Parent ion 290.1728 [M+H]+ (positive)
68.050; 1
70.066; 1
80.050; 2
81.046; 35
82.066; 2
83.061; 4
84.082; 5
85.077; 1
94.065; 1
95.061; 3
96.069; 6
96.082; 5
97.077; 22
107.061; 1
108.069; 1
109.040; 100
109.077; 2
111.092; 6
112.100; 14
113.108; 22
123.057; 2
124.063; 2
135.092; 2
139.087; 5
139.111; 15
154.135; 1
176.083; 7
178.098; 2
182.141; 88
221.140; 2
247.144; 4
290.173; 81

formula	C13H19N7O
fragments	182.141 C8H16N5+; 176.083 C9H10N3O+; 113.108 C6H13N2+; 112.100 C6H12N2+; 111.092 C6H11N2+; 109.040 C5H5N2O+; 97.077 C5H9N2+; 81.046 C4H5N2+
groups	amide, tertiary amine, pyrrolidine, imidazole
smiles	CN(C)C1CN(C(=O)Cc2ncc[nH]2)CC1n1ccnn1
instrument	Bruker timsTOF Pro 2
collision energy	stepped 20/40/60 eV
ccs	162.3
